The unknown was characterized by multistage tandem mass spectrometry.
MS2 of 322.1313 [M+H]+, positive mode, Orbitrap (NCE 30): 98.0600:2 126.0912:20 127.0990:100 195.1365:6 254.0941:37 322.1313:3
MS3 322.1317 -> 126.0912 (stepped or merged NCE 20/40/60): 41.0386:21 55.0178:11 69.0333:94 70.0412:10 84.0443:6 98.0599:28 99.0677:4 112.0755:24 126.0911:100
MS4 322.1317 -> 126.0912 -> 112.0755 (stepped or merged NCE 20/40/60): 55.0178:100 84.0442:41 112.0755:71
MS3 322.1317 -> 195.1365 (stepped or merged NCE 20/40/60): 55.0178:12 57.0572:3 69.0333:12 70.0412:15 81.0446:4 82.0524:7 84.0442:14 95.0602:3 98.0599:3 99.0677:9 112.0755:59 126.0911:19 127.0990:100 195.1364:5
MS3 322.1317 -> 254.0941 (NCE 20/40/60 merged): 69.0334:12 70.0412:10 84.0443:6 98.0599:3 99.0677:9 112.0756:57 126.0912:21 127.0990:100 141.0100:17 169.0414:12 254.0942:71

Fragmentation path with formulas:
C16H21ClN3O2+ -(C9H9ClN2O)-> C7H12NO+ -(CH2)-> C6H10NO+
C16H21ClN3O2+ -(C6H4ClO)-> C10H17N3O+
C16H21ClN3O2+ -(C3H4N2)-> C13H17ClNO2+
Formula: C16H20ClN3O2
Smiles: CC(C)(Oc1ccc(Cl)cc1)C(=O)NCCCn1ccnc1
Name: 2-(4-chlorophenoxy)-N-[3-(1H-imidazol-1-yl)propyl]-2-methylpropanamide
